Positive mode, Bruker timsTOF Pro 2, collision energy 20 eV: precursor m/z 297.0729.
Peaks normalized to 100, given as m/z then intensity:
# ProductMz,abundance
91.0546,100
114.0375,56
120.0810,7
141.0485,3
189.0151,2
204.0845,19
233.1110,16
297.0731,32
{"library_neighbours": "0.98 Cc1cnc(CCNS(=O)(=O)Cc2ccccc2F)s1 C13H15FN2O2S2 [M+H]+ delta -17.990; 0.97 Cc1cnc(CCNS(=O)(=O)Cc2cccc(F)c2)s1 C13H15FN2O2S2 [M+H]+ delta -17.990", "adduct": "[M+H]+", "formula": "C13H16N2O2S2", "fragments": "141.0485 C6H9N2S+, 114.0375 C5H8NS+, 91.0546 C7H7+", "diagnostic_ions": "91.0546 = benzyl/tropylium", "smiles": "C(c1ccccc1)S(=O)(=O)NCCc1ncc(C)s1"}
